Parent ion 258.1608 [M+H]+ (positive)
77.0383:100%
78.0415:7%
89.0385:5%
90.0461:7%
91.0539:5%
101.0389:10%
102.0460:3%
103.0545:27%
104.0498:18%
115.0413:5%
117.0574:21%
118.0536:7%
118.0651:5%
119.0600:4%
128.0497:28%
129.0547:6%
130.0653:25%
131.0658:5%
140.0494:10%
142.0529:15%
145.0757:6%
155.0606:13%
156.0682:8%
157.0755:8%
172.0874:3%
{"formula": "C15H19N3O", "diagnostic_ions": "77.0383 = phenyl", "smiles": "c1(-n2cc(CNC(=O)C(C)(C)C)cn2)ccccc1", "instrument": "Bruker timsTOF Pro 2", "collision_energy": "60 eV", "ccs": "167.2"}
